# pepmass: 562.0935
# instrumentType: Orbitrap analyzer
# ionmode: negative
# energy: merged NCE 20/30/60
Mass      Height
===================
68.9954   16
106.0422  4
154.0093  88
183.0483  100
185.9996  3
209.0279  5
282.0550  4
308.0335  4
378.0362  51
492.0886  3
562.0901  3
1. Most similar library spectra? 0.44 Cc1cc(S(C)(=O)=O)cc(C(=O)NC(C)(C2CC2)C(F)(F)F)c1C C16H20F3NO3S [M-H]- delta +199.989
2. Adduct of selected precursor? [M-H]-
3. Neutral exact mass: 563.1001
4. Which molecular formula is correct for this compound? C25H20F7NO4S
5. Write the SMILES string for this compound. CCS(=O)(=O)c1ccc(CC(=O)Nc2ccc(-c3ccc(C(O)(C(F)(F)F)C(F)(F)F)cc3F)cc2)cc1
